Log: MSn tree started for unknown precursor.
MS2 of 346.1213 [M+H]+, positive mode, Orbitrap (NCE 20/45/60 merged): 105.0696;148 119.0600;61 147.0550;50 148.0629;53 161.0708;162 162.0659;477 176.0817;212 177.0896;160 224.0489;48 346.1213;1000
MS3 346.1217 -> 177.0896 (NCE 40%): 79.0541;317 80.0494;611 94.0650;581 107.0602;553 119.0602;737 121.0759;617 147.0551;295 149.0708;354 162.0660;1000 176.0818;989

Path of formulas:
C17H20N3O3S+ -(C8H9O2S)-> C9H11N3O+
1. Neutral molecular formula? C17H19N3O3S
2. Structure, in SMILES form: Cc1cccc(CS(=O)(=O)NCc2ccc(-c3ccnn3C)o2)c1
